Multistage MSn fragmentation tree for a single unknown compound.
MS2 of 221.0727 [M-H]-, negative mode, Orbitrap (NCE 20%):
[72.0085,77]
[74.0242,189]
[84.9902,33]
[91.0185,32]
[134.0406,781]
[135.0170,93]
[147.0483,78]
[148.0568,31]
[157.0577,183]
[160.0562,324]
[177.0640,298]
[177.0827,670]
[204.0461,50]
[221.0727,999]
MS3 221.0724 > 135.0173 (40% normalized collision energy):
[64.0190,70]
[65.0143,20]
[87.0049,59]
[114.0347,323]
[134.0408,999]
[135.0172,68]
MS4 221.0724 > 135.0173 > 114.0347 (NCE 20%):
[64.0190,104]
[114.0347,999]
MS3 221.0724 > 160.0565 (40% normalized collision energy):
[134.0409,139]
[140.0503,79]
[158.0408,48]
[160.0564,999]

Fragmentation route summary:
C11H10FN2O2- -(CH3NO2)-> C10H7FN-
formula	C11H11FN2O2
class	Indoles and derivatives
smiles	NC(Cc1c[nH]c2cc(F)ccc12)C(=O)O
name	6-Fluoro-DL-tryptophan
